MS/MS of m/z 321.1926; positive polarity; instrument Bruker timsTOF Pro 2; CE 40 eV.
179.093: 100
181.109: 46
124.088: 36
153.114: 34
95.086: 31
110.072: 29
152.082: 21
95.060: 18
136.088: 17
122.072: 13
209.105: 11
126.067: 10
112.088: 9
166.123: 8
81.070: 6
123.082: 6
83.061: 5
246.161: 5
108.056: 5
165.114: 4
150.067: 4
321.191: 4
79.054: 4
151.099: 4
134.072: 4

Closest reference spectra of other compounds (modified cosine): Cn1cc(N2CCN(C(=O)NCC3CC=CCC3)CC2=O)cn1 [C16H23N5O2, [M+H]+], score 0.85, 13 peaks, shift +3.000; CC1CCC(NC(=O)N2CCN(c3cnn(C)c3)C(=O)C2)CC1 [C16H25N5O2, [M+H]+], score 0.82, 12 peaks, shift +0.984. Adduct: [M+H]+. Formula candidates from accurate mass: C16H24N4O3 (+1.5 ppm), C13H25FN4O4 (-2.1 ppm), C16H32O2S2 (+3.0 ppm), C11H22F2N8O (-9.8 ppm); 20 CHNOPSFCl formulas within 10 ppm. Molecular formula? C16H24N4O3. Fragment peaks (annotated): 181.109 C8H13N4O+; 179.093 C8H11N4O+; 124.088 C6H10N3+. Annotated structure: C1CCCCC1C(O)C(=O)N1CCN(c2cnn(C)c2)C(=O)C1.
